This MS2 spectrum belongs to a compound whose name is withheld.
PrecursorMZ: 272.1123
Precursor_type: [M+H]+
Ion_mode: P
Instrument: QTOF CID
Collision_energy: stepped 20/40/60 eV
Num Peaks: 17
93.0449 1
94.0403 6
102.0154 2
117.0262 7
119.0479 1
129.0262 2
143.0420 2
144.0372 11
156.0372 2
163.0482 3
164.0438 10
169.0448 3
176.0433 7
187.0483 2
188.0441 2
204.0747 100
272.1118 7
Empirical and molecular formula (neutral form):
C11H12F3N5
Proposed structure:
CC(Cn1cccn1)Nc1nccc(C(F)(F)F)n1
